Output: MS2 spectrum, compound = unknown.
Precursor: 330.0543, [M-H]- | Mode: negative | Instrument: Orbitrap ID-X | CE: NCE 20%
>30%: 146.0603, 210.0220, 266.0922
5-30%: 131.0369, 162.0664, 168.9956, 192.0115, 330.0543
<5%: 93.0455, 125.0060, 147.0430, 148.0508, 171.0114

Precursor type [M-H]-; M(neutral) = 330.0543 + 1.0073 = 331.0616 Da.
Formula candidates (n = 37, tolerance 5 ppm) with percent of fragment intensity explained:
C9H14N7O3PS -0.2 ppm, 67%
C10H13F4N3O3S +0.6 ppm, 66%
C13H15F2N3OS2 -2.7 ppm, 66%
C15H13N3O4S -3.3 ppm, 100%
Fragment-based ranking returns C15H13N3O4S; error = -3.3 ppm, RDBE = 11.
Observed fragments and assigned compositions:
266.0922 C15H12N3O2-, loss of sulfur dioxide (O2S)
210.0220 C9H8NO3S-, loss of C6H4N2O
192.0115 C9H6NO2S-, loss of C6H6N2O2
162.0664 C8H8N3O-, loss of C7H4O3S
146.0603 C9H8NO-, loss of C6H4N2O3S
131.0369 C8H5NO-, loss of C7H7N2O3S
Pieces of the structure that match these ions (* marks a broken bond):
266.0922 *c1ccccc1C(O)=C(C(=O)Nc1ccccn1)N(*)C
210.0220 *C1=C(O)c2ccccc2S(=O)(=O)N1C
192.0115 *C1=C(*)N(C)S(=O)(=O)c2ccccc21
Which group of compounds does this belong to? Benzothiazines
The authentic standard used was piroxicam, C15H13N3O4S, SMILES CN1C(C(=O)Nc2ccccn2)=C(O)c2ccccc2S1(=O)=O.
Caveat: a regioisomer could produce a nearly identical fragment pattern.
